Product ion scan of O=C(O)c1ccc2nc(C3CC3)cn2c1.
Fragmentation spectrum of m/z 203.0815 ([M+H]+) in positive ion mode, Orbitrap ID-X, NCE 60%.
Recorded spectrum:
65.0382	35
96.0440	30
121.0393	37
149.0343	51
157.0757	60	C10H9N2+
175.0501	29	C9H7N2O2+
175.0865	100	C10H11N2O+
